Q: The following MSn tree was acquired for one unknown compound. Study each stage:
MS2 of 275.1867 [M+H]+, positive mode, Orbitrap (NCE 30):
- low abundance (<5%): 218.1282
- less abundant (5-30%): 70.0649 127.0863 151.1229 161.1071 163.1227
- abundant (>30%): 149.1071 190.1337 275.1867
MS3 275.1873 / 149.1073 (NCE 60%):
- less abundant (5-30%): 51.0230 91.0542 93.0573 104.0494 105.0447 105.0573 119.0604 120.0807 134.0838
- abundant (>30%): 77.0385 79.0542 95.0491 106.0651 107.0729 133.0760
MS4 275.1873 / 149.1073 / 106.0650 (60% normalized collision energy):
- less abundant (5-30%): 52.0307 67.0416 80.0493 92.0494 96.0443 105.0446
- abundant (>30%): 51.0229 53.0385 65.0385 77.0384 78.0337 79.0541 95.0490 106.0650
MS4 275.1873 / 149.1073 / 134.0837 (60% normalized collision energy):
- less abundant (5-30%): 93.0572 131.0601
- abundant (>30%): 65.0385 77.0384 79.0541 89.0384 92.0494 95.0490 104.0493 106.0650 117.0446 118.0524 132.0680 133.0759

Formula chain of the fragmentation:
C15H23N4O+, minus C6H10N2O gives C9H13N2+, minus C2H5N gives C7H8N+
C15H23N4O+, minus C6H10N2O gives C9H13N2+, minus CH3 gives C8H10N2+
- Predicted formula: C15H22N4O
- What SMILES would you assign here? C=CCNC(=O)CN1CCc2ccnc(N(C)C)c2C1
